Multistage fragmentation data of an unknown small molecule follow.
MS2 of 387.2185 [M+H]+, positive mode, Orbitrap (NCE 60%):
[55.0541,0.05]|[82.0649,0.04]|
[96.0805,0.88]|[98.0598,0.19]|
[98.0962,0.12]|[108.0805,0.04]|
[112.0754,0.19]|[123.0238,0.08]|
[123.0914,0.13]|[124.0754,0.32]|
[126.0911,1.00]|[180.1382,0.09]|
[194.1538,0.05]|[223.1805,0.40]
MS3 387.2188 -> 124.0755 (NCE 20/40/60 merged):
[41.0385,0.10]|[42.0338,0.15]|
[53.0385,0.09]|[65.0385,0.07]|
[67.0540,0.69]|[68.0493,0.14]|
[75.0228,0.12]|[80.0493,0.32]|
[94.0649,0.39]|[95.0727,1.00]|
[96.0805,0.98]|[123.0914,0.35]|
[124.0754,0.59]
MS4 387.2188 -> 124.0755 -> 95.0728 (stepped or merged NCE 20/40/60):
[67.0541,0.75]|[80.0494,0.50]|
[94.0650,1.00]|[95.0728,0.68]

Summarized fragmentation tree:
C21H28FN4O2+ -(C14H18FN3O)-> C7H10NO+ -(CHO)-> C6H9N+
Which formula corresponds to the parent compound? C21H27FN4O2. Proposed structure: O=C(NC1CCCCC1)C1CCN(Cc2noc(-c3ccc(F)cc3)n2)CC1.
